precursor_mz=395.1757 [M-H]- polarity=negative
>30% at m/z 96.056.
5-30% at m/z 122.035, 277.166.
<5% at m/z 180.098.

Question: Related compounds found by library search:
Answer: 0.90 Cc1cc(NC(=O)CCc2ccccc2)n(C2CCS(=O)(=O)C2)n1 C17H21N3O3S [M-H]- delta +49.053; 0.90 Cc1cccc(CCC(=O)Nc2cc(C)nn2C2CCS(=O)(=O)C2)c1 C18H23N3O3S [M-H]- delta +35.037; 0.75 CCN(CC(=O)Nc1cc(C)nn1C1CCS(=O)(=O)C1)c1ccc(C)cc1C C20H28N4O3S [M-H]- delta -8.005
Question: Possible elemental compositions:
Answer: C18H28N4O4S (-0.4 ppm), C19H24N8S (-3.8 ppm), C16H33N2O5PS (-4.6 ppm), C16H30F5O3P (-5.8 ppm), C20H32ClF3S (-9.0 ppm); 94 CHNOPSFCl formulas within 10 ppm
Question: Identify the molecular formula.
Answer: C18H28N4O4S
Question: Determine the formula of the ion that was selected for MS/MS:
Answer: C18H27N4O4S-
Question: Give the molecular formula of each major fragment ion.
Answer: 277.166 C14H21N4O2-, 122.035 C5H4N3O-, 96.056 C4H6N3-
Question: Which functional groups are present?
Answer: amide; sulfone; tertiary amine; pyrazole
Question: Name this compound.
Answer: N-[1-(1,1-dioxo-1lambda6-thiolan-3-yl)-3-methyl-1H-pyrazol-5-yl]-2-{6-oxa-9-azaspiro[3.6]decan-9-yl}acetamide
Question: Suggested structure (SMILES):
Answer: Cc1cc(NC(=O)CN2CCOCC3(CCC3)C2)n(C2CCS(=O)(=O)C2)n1
Question: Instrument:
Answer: Bruker timsTOF Pro 2
Question: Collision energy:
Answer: 60 eV
Question: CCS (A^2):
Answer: 205.7
